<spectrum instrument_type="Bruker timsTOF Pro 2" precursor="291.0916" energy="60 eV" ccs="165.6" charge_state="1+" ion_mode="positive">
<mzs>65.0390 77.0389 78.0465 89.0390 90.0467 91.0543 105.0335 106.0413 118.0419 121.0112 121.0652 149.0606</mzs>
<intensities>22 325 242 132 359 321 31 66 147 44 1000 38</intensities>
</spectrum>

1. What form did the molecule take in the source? [M+H]+
2. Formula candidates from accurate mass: C13H14N4O2S (+2.0 ppm), C10H21ClFO4P (-2.3 ppm), C12H19ClN2O2S (-4.3 ppm); 48 CHNOPSFCl formulas within 10 ppm
3. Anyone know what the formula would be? C13H14N4O2S
4. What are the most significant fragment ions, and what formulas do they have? 121.0652 C8H9O+; 91.0543 C7H7+; 90.0467 C7H6+; 78.0465 C6H6+; 77.0389 C6H5+
5. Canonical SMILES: COC(=O)c1ccc(CSc2nnnn2C2CC2)cc1
